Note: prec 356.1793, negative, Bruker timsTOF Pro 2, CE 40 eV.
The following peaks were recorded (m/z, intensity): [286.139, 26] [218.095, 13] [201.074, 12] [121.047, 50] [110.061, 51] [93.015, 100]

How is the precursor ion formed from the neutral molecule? [M-H]-. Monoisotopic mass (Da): 357.1864. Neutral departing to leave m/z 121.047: C12H17N3O2. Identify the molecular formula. C17H25F2N3O3. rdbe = 6. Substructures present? amide; alcohol; imidazole. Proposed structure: C1CCC1(O)C(F)(F)C(=O)NC(c1nccn1CC)C1CCOCC1. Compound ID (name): N-[(1-ethyl-1H-imidazol-2-yl)(oxan-4-yl)methyl]-2,2-difluoro-2-(1-hydroxycyclobutyl)acetamide.
